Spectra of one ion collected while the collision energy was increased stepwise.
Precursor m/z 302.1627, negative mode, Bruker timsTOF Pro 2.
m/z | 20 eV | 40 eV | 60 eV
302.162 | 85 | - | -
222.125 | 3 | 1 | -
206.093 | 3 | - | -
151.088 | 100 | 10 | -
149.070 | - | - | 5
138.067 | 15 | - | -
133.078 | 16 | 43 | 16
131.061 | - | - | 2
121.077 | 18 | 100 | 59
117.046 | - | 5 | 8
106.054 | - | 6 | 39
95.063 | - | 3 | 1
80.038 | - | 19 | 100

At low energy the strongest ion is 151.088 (C8H11N2O-), but at high energy 80.038 (C4H4N2-) outgrows it.
{"adduct": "[M-H]-", "formula": "C15H21N5O2", "smiles": "Cc1cc(C(=O)NCC2CCCOC2c2ccn[nH]2)n(C)n1"}
